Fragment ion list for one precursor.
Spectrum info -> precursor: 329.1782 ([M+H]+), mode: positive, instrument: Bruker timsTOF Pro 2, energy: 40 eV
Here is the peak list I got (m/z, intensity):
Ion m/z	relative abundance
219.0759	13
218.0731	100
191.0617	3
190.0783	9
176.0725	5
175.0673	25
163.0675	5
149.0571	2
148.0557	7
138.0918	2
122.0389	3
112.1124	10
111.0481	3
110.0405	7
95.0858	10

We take [M+H]+, so the intact neutral weighs 329.1782 - 1.0073 = 328.1709 Da.
Formula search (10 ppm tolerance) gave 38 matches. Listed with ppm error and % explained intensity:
C10H28N6O2S2 -1.8 ppm, 85%
C12H29ClN4O2S +2.9 ppm, 85%
C18H21FN4O +3.0 ppm, 88%
C8H19F3N10O +4.2 ppm, 85%
Going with C18H21FN4O here - most fragments fit it, +3.0 ppm off, RDBE 10.
Explaining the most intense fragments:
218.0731 C11H9FN3O+, loss of C7H13N
190.0783 C10H9FN3+, loss of C8H13NO
175.0673 C10H8FN2+, loss of C8H14N2O
112.1124 C7H14N+, loss of C11H8FN3O
95.0858 C7H11+, loss of C11H11FN4O
Substructures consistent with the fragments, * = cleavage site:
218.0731 *C(=O)Nc1cnn(-c2ccc(F)cc2)c1C
190.0783 *Nc1cnn(-c2ccc(F)cc2)c1C
175.0673 *c1cnn(-c2ccc(F)cc2)c1C
112.1124 *N1CC2CCCC2C1
The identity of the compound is Cc1c(NC(=O)N2CC3CCCC3C2)cnn1-c1ccc(F)cc1, formula C18H21FN4O.
